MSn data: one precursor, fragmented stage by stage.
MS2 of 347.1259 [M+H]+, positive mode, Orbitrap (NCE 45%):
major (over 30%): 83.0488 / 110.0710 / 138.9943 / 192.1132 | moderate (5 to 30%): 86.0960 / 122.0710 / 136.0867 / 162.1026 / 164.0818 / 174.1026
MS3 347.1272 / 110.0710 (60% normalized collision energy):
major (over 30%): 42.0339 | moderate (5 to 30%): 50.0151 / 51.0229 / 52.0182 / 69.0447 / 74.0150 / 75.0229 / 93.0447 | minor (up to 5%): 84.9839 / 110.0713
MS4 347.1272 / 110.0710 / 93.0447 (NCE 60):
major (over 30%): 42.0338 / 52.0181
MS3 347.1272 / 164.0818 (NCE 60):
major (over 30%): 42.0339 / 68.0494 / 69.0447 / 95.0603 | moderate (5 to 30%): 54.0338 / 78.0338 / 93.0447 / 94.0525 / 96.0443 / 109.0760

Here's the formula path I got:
C17H20ClN4O2+, minus C12H12ClNO2 gives C5H8N3+, minus H3N gives C5H5N2+
C17H20ClN4O2+, minus C9H10ClNO gives C8H10N3O+
{"formula": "C17H19ClN4O2", "smiles": "Cc1nccc(NC2COCCC2NC(=O)c2ccc(Cl)cc2)n1"}
